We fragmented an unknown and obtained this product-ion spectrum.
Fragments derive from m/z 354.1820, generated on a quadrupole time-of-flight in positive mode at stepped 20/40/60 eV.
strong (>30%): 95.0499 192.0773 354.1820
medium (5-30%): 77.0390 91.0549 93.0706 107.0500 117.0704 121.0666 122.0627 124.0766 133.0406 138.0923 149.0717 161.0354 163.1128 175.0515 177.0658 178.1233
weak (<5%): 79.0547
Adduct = [M+H]+
Formula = C20H23N3O3
Smiles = C1CCCCC(c2ccc(C)o2)N1C(=O)c1cc(C)nc2onc(C)c12
